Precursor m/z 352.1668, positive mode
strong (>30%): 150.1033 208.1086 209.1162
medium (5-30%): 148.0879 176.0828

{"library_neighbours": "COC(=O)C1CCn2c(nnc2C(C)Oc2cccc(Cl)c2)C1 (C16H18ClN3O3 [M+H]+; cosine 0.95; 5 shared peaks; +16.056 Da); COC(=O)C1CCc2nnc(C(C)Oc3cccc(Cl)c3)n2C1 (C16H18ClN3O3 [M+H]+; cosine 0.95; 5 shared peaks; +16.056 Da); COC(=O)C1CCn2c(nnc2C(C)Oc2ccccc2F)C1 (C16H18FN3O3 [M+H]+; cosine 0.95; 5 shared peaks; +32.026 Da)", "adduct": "[M+H]+", "neutral_mass": "351.1583", "formula": "C20H21N3O3", "groups": "ester; methoxy; benzene ring", "smiles": "COC(=O)C1CCc2nnc(C(C)Oc3ccc4ccccc4c3)n2C1", "name": "methyl 3-[1-(naphthalen-2-yloxy)ethyl]-5H,6H,7H,8H-[1,2,4]triazolo[4,3-a]pyridine-6-carboxylate", "instrument": "Bruker timsTOF Pro 2", "collision_energy": "40 eV", "ccs": "184.8"}
